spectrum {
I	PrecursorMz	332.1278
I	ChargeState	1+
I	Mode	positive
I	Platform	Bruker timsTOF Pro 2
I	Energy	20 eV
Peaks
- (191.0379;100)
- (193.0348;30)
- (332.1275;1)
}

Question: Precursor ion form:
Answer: [M+H]+
Question: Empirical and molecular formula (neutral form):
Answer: C16H18ClN5O
Question: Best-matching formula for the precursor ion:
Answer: C16H19ClN5O+
Question: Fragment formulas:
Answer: 191.0379 C10H8ClN2+
Question: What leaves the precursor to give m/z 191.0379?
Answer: C6H11N3O
Question: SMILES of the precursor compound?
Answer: CCCCc1nnc(NCc2cnn(-c3ccc(Cl)cc3)c2)o1
Question: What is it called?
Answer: 5-butyl-N-{[1-(4-chlorophenyl)-1H-pyrazol-4-yl]methyl}-1,3,4-oxadiazol-2-amine
